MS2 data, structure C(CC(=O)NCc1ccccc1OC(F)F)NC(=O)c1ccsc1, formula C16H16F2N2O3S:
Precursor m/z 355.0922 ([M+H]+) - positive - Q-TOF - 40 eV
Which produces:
182.0276=5 / 157.0467=16 C8H7F2O+ / 140.0174=11 / 134.0607=6 / 128.0165=2 C5H6NOS+ / 112.9864=4 / 110.9907=100 / 109.0455=10 / 107.0499=2
